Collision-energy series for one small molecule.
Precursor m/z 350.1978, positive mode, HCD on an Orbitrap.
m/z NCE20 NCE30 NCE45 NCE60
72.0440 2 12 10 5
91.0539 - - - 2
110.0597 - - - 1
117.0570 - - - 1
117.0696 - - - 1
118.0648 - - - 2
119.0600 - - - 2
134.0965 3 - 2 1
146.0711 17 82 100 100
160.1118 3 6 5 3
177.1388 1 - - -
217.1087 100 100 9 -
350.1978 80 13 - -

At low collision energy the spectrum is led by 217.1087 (C11H13N4O+); at high energy, 146.0711 (C8H8N3+) takes over.
- Adduct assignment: [M+H]+
- Predicted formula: C20H23N5O
- Enter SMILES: Cc1cnc2c(cnn2CC(=O)NCCN2CCc3ccccc3C2)c1
